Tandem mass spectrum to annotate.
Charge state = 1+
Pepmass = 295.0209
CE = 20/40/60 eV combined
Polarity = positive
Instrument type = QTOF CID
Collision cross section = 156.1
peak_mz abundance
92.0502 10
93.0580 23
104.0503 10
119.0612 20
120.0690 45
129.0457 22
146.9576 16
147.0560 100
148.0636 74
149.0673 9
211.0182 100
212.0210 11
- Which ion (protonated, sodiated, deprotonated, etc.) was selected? [M+H]+
- Calc. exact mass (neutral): 294.0133
- Ion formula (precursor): C12H11N2O3S2+
- Dominant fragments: 211.0182 C8H7N2O3S+, 148.0636 C8H8N2O+, 147.0560 C8H7N2O+, 120.0690 C7H8N2+, 93.0580 C6H7N+
- formula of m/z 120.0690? C7H8N2+
- Product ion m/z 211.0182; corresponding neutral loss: C4H4S
- Which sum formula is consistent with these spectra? C12H10N2O3S2
- How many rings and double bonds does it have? 9
- Substructures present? lactam; aniline nitrogen; sulfonamide; benzene ring; thiophene
- Please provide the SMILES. O=C1NCc2cccc(NS(=O)(=O)c3cccs3)c21
